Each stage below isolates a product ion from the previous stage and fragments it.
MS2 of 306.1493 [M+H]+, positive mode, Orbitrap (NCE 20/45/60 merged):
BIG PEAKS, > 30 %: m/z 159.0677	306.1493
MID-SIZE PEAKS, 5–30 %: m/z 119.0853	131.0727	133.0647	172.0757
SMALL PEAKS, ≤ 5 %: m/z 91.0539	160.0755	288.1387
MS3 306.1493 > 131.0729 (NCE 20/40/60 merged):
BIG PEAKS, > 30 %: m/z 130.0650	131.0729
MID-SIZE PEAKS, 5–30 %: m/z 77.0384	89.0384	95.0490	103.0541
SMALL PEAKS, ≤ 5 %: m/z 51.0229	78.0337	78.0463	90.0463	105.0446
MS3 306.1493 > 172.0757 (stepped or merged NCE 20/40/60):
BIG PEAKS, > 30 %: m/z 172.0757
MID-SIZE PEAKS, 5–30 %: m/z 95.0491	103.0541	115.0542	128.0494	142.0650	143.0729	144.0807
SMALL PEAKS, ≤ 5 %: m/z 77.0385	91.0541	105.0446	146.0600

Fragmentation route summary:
C20H20NO2+ -(C11H11O2)-> C9H9N+
C20H20NO2+ -(C9H10O)-> C11H10NO+
{"formula": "C20H19NO2", "smiles": "Cc1ccc2cccc(OCC(=O)c3ccc(C)c(C)c3)c2n1"}
